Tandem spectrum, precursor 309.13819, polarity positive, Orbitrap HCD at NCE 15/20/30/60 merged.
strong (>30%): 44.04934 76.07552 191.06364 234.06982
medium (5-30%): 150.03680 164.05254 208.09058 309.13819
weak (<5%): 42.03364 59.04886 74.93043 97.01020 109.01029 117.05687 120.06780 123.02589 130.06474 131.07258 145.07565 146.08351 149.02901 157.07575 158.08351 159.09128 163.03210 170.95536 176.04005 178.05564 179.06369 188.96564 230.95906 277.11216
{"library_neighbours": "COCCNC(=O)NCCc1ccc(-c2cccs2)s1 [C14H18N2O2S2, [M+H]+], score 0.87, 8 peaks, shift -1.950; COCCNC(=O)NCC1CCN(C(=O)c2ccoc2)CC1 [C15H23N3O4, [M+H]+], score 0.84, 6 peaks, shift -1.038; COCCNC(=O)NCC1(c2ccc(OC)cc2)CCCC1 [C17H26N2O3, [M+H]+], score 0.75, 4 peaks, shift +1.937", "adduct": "[M+H]+", "neutral_mass": "308.1307", "candidate_formulas": "C14H20N4O2S (+0.7 ppm), C22H16N2 (-1.4 ppm), C12H22FN2O4P (+2.6 ppm), C9H15F3N8O (-3.8 ppm), C12H25N2O3PS (-4.7 ppm); 16 CHNOPSFCl formulas within 5 ppm", "formula": "C14H20N4O2S", "fragments": "277.11216 C13H17N4OS+, 234.06982 C11H12N3OS+, 208.09058 C10H14N3S+, 191.06364 C10H11N2S+, 178.05564 C9H10N2S+, 76.07552 C3H10NO+, 44.04934 C2H6N+, 42.03364 C2H4N+", "neutral_losses": "CH4O (methanol) to 277.11216", "name": "3-(2-methoxyethyl)-1-{2-[5-(1-methyl-1H-pyrazol-4-yl)thiophen-2-yl]ethyl}urea", "smiles": "COCCNC(=O)NCCc1ccc(-c2cnn(C)c2)s1"}
